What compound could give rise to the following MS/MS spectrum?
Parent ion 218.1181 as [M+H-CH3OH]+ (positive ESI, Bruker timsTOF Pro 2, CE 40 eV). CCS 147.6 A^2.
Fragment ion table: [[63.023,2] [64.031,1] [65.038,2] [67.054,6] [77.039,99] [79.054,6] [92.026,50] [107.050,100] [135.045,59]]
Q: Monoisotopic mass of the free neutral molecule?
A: 249.1365
Q: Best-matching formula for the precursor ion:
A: C13H16NO2+
Q: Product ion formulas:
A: 135.045 C8H7O2+, 107.050 C7H7O+, 92.026 C6H4O+, 79.054 C6H7+, 77.039 C6H5+, 67.054 C5H7+
Q: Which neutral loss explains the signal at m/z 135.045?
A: C5H9N
Q: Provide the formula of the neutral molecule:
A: C14H19NO3
Q: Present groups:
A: amide; methoxy; benzene ring
Q: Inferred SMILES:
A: COc1cccc(C(=O)NCC(OC)C2CC2)c1
